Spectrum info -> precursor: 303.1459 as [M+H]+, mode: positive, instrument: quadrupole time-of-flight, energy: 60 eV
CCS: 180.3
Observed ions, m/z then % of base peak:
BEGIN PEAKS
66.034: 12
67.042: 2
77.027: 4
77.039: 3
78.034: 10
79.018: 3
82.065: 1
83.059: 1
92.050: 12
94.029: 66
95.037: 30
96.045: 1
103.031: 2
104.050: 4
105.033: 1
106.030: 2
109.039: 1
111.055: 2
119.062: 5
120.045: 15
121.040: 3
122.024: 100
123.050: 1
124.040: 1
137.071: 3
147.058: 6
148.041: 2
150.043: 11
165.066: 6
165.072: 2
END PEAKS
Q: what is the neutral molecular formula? C15H18N4O3. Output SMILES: Cc1noc(C(C)NC(=O)c2ccc(OCC3CC3)nc2)n1.
